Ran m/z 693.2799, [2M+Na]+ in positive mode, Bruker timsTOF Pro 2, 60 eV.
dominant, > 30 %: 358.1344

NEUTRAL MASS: 335.1445
FORMULA: C17H19F2N3O2
